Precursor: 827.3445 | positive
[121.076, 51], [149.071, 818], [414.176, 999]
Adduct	[2M+H]+
Formula	C18H22F3N5O3
Smiles	C1(OC)(c2nc(CC(F)(F)F)no2)CCN(C(=O)c2cnn(C)c2C2CC2)CC1
Instrument	Bruker timsTOF Pro 2
Collision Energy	20/40/60 eV combined
Ccs	277.8
